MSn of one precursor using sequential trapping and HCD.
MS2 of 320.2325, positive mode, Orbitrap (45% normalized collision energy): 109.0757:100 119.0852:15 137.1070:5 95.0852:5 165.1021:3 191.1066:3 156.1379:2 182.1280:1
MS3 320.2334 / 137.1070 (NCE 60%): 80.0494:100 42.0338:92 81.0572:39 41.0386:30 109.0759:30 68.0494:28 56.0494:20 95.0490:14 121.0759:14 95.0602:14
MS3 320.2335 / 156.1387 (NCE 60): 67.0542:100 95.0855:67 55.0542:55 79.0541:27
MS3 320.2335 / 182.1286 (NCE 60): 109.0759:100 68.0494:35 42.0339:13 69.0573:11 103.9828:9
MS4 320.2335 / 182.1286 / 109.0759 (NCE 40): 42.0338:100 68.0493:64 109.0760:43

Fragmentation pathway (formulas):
C18H30N3O2+, minus C10H17NO2 gives C8H13N2+
C18H30N3O2+, minus C9H12N2O gives C9H18NO+
C18H30N3O2+, minus C9H14O gives C9H16N3O+, minus C3H7NO gives C6H9N2+
Determine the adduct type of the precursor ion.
[M+H]+
Which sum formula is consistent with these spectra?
C18H29N3O2
What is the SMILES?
Cc1n[nH]c(C)c1CC(C)C(=O)NC1CCCC12CCOCC2
